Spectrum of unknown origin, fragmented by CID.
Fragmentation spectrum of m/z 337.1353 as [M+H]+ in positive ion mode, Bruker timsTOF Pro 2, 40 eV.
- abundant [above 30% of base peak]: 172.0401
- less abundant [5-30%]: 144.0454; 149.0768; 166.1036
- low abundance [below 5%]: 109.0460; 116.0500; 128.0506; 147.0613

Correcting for [M+H]+, the parent compound comes out at 337.1353 - 1.0073 = 336.1280 Da.
Elemental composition C20H17FN2O2 (+1.8 ppm, RDBE 13), picked from 64 formulas within 10 ppm.
Assigned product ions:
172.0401 C10H6NO2+, loss of C10H12FN
166.1036 C10H13FN+, loss of C10H5NO2
149.0768 C10H10F+, loss of C10H8N2O2
116.0500 C8H6N+, loss of C12H12FNO2
109.0460 C7H6F+, loss of C13H12N2O2; fluorobenzyl
Our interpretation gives 3-(6-fluoro-1-methyl-1,2,3,4-tetrahydroisoquinoline-2-carbonyl)-1,4-dihydroquinolin-4-one (C20H17FN2O2): c1cccc2c(=O)c(C(=O)N3CCc4cc(F)ccc4C3C)c[nH]c12
